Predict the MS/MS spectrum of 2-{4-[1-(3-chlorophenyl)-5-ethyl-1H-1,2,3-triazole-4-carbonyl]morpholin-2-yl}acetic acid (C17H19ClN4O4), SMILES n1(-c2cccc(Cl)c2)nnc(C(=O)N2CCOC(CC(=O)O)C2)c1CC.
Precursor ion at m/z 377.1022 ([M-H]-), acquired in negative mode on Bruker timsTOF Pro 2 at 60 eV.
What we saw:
81.046 : 0.096 <C4H5N2->
126.011 : 1.000
140.057 : 0.095
150.011 : 0.205
163.020 : 0.282
168.045 : 0.623
170.061 : 0.098
178.042 : 0.444
191.011 : 0.119
206.038 : 0.112
206.052 : 0.101 <C10H9ClN3->
232.028 : 0.098 <C11H7ClN3O->
CCS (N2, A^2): 186.7
